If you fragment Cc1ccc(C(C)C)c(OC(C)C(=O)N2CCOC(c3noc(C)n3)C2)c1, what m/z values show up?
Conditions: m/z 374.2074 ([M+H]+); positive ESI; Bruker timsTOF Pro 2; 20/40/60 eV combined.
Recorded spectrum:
mz_values: [86.0605, 91.0549, 105.0704, 112.0762, 121.0653, 128.0822, 135.0810, 149.0968, 170.0931, 177.1279, 182.0934, 196.1088, 224.1036, 332.1610, 374.2085]
intensity_values: [19, 14, 48, 11, 34, 16, 22, 30, 75, 100, 15, 40, 23, 30, 75]
CCS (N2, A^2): 188.2
